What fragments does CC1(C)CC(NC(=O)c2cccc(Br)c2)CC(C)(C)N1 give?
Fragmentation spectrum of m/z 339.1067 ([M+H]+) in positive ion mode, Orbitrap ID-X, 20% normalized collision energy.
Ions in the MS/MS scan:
over 30%	339.106
5 to 30%	58.065, 123.116, 266.017, 322.080
